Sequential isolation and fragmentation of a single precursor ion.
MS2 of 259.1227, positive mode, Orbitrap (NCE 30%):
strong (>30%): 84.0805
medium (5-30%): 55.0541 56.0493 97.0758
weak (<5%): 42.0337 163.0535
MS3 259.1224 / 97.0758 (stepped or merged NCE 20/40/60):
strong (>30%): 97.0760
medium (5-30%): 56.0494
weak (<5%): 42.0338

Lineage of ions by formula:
C10H19N4O2S+, minus C5H10N2O2S gives C5H9N2+
Note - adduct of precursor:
[M+H]+
Based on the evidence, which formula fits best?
C10H18N4O2S
Propose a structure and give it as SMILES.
N1CCC(NS(=O)(=O)c2cnn(C)c2C)CC1
